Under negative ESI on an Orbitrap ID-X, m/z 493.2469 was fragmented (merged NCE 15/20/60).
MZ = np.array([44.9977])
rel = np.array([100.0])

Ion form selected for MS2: [M+HCOO]-
Monoisotopic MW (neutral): 448.2474
Possible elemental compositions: C24H29FN8 (-2.7 ppm), C26H32N4O3 (+2.8 ppm), C15H32N10O6 (-4.3 ppm), C23H36N4O3S (-4.7 ppm); 57 CHNOPSFCl formulas within 5 ppm
What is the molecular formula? C26H32N4O3
Please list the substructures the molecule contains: amide; lactam; tertiary amine; benzene ring
What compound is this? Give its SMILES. C1CN(CC(N)=O)CCCN1C(=O)C1CCC(=O)N(Cc2ccccc2)C1c1ccccc1
